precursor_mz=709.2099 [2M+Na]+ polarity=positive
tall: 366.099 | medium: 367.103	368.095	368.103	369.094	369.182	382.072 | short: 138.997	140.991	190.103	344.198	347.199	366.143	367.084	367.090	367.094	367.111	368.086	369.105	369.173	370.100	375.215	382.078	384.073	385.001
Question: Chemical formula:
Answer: C18H18ClN3O2
Question: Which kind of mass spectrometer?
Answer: Bruker timsTOF Pro 2
Question: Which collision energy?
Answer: 20/40/60 eV combined
Question: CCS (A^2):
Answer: 279.7
